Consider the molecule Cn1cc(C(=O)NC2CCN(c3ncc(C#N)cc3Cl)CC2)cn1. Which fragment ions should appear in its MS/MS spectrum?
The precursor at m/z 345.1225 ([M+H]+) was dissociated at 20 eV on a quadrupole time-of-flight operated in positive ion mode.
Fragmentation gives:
109.0399	100
166.0169	6
220.0638	8
345.1232	17
